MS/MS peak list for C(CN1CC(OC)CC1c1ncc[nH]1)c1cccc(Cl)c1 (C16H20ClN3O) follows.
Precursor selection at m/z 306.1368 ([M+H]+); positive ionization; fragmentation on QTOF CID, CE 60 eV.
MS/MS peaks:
strong (>30%): 103.055 [C8H7+] 139.031 [C8H8Cl+]
medium (5-30%): 77.039 [C6H5+]
weak (<5%): 80.050 [C5H6N+] 102.047 [C8H6+] 206.074 [C12H13ClN+]
CCS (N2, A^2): 167.3
